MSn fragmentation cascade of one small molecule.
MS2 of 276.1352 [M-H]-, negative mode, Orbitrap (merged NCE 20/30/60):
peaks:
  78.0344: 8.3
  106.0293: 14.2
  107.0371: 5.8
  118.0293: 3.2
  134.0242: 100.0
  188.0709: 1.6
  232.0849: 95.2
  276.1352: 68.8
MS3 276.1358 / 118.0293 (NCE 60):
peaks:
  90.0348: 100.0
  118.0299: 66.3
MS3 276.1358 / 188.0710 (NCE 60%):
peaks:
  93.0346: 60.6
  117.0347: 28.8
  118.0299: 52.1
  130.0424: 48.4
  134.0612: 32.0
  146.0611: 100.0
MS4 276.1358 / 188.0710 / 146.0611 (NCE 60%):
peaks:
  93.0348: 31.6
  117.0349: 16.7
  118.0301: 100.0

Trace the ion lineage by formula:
C14H18N3O3-, minus C7H14N2O2 gives C7H4NO-
C14H18N3O3-, minus C3H8N2O gives C11H10NO2-, minus C2H2O gives C9H8NO-
Formula	C14H19N3O3
Smiles	NCCOc1ccc(NC(=O)C2CCC(=O)NC2)cc1
